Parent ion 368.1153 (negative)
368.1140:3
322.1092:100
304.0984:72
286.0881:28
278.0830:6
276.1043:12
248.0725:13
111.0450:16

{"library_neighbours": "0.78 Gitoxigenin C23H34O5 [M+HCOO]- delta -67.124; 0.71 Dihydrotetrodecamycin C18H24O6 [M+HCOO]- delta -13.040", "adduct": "[M+HCOO]-", "neutral_mass": "323.1169", "formula": "C16H18FNO5", "precursor_ion": "C17H19FNO7-", "fragments": "322.1092 C16H17FNO5-, 304.0984 C16H15FNO4-, 286.0881 C16H13FNO3-, 248.0725 C13H11FNO3-, 111.0450 C6H7O2-", "groups": "amide, alcohol, benzene ring, aryl fluoride", "smiles": "O=C(NC1CCOc2c(F)cccc21)C1=CC(O)C(O)C(O)C1", "name": "(3R,4S,5R)-N-(8-fluoro-3,4-dihydro-2H-1-benzopyran-4-yl)-3,4,5-trihydroxycyclohex-1-ene-1-carboxamide", "instrument": "Bruker timsTOF Pro 2", "collision_energy": "20 eV", "ccs": "181.8"}
